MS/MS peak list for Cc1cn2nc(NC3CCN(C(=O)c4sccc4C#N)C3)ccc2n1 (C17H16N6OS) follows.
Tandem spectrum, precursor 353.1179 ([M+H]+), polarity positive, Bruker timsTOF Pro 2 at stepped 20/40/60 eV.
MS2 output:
[353.119, 1.000][C17H17N6OS+] [205.044, 0.029][C10H9N2OS+] [201.114, 0.021][C11H13N4+] [173.083, 0.022][C9H9N4+] [149.083, 0.330][C7H9N4+] [135.986, 0.448][C6H2NOS+] [134.070, 0.030][C7H8N3+] [133.077, 0.023] [132.057, 0.024] [122.072, 0.023]
Collision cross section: 183.8
